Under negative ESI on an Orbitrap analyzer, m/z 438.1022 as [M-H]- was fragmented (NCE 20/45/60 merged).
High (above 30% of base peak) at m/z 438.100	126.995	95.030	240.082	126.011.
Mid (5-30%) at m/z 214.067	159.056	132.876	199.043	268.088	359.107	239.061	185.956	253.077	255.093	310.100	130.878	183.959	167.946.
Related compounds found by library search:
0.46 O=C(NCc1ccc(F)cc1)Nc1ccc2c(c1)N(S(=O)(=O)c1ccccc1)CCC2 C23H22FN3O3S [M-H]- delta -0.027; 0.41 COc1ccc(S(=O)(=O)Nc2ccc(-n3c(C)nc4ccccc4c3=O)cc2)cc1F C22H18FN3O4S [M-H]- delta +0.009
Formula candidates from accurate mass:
C15H29Cl2F2N3OS2 (-0.5 ppm), C23H19ClFN3O3 (-1.0 ppm), C11H22ClF3N7O4P (-3.8 ppm), C13H19F6N5O3S (-4.1 ppm), C15H26Cl2F3N3O2S (+4.5 ppm); 123 CHNOPSFCl formulas within 5 ppm
What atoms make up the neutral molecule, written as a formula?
C23H19ClFN3O3
MS2 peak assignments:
310.100 C17H13FN3O2-, 255.093 C15H12FN2O-, 159.056 C9H7N2O-, 95.030 C6H4F-
What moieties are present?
amide, benzene ring, aryl fluoride, aryl chloride
Please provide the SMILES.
CC(=NNC(=O)COc1ccccc1Cl)c1ccc(NC(=O)c2cccc(F)c2)cc1
